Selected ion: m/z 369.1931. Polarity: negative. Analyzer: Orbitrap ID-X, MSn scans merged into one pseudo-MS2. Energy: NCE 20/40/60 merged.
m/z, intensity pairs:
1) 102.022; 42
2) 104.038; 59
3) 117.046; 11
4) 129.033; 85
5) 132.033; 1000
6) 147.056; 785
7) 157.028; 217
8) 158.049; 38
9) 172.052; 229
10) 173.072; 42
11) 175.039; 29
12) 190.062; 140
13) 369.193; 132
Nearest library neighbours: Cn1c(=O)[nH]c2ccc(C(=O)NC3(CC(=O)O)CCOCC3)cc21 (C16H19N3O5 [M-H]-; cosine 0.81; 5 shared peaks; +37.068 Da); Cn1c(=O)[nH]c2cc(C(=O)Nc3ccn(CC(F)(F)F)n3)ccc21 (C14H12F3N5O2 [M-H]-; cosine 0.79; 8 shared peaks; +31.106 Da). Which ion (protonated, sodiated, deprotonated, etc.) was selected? [M-H]-. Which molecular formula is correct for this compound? C20H26N4O3. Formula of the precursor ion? C20H25N4O3-. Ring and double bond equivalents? 10. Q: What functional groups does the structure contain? amide, benzene ring, pyrrolidine, imidazole. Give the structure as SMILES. Cn1c(=O)[nH]c2ccc(C(=O)NC3CCN(C(=O)C4CCCCC4)C3)cc21.
